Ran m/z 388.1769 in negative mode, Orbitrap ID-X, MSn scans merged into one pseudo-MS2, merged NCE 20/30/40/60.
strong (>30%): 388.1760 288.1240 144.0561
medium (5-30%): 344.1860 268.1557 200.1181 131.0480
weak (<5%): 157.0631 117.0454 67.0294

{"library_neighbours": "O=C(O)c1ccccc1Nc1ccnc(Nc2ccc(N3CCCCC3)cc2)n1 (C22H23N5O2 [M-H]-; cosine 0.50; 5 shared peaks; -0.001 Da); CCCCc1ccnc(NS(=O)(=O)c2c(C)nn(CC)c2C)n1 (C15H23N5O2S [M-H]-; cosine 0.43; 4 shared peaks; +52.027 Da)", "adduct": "[M-H]-", "neutral_mass": "389.1852", "formula": "C22H23N5O2", "precursor_ion": "C22H22N5O2-", "fragments": "344.1860 C21H22N5-, 288.1240 C17H14N5-, 268.1557 C15H18N5-", "rdbe": "14", "smiles": "O=C(O)c1cccc(Nc2ccnc(Nc3ccc(N4CCCCC4)cc3)n2)c1"}
